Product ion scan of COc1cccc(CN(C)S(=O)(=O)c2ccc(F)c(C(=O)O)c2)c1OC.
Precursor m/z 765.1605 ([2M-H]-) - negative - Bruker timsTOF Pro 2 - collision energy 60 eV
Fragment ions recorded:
95.0295:4[C6H4F-] 110.0177:3[C6H3FO-] 158.9922:100[C6H4FO2S-] 188.0181:8 202.0343:22[C8H9FNO2S-] 244.0655:33[C10H14NO4S-] 338.0872:18[C16H17FNO4S-]
